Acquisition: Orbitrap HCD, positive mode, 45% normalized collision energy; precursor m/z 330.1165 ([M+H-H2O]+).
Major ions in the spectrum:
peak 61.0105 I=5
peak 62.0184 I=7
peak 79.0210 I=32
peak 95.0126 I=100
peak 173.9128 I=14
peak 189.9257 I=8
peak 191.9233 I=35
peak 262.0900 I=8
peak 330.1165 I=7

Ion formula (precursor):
C18H20NO3S+
Neutral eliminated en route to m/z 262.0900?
C4H4O
What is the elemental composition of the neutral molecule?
C18H21NO4S
How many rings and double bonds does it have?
9
Functional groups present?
carboxylic acid, amide, furan, thiophene
What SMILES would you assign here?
CC(C)(C)C1CCc2c(sc(NC(=O)c3ccco3)c2C(=O)O)C1
Record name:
CaCCinh-A01
